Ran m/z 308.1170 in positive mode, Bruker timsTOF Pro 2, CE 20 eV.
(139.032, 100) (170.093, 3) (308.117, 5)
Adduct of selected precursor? [M+H]+. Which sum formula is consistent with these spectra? C15H18ClN3O2. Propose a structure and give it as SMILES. Cc1cc(Cl)ccc1CN1CCN2C(=O)C(=O)NCC2C1.
